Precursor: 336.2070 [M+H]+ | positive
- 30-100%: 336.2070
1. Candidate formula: C21H25N3O
2. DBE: 11
3. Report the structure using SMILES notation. Cc1cc(C(=O)N2CCC(Cc3ccccc3)CC2)nc(C2CC2)n1
4. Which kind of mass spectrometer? Orbitrap ID-X
5. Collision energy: 20% (normalized)
